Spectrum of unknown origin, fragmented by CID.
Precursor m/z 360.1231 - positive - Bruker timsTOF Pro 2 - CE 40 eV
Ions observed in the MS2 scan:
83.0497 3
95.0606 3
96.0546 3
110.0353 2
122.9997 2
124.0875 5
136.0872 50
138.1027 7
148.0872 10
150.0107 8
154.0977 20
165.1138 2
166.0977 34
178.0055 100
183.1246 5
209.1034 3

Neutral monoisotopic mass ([M+H]+): 360.1231 - 1.0073 = 359.1158 Da
Got 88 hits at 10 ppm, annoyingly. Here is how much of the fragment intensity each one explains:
C12H15F2N7O4 +1.3 ppm, 100%
C15H17N7O2S -1.7 ppm, 100%
C14H21N3O6S +2.0 ppm, 100%
C17H18ClN5O2 +2.6 ppm, 100%
C16H18N5O3P +3.1 ppm, 100%
Fragment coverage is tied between C17H18ClN5O2 and C12H15F2N7O4; the assignment is C17H18ClN5O2 (+2.6 ppm, RDBE 11).
Subformula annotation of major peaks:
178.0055 C9H5ClNO+, loss of C8H14N4O
166.0977 C8H12N3O+, loss of C9H7ClN2O
154.0977 C7H12N3O+, loss of C10H7ClN2O
148.0872 C8H10N3+, loss of C9H9ClN2O2
136.0872 C7H10N3+, loss of C10H9ClN2O2
Q: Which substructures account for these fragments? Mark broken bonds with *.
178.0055 *C(=O)c1[nH]c2ccccc2c1Cl
166.0977 *CC1CCOC1c1nnc(C)[nH]1
154.0977 *C1CCOC1c1nnc(C)[nH]1
Identified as O=C(NCC1CCOC1c1nnc(C)[nH]1)c1[nH]c2ccccc2c1Cl (molecular formula C17H18ClN5O2).
